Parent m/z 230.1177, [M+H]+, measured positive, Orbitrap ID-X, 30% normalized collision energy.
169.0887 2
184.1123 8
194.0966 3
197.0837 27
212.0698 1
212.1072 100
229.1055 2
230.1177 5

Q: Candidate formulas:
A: C5H17FN5O2P (+0.1 ppm), C14H15NO2 (+0.6 ppm), C9H18F3NS (-3.4 ppm), C11H16FNO3 (-4.4 ppm), C9H16ClN5 (+4.4 ppm); 7 CHNOPSFCl formulas within 5 ppm
Q: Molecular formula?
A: C14H15NO2
Q: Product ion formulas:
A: 212.1072 C14H14NO+, 197.0837 C13H11NO+, 184.1123 C13H14N+
Q: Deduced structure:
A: Cc1ccc(-n2c(C)ccc2C)c(C(=O)O)c1
